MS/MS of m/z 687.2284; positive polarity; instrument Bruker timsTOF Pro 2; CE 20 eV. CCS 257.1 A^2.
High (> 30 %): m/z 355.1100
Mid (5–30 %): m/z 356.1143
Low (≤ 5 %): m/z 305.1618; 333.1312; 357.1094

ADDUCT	[2M+Na]+
FORMULA	C17H20N2O3S
